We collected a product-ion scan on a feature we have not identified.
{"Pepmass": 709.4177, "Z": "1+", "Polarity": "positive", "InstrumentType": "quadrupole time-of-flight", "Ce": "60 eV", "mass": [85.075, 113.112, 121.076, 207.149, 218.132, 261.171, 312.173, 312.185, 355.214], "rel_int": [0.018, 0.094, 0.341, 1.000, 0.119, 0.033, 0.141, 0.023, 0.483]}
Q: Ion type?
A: [2M+H]+
Q: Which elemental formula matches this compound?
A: C20H26N4O2
Q: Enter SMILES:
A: O=C(C1CCc2[nH]ncc2C1)N1CCN(CCOc2ccccc2)CC1
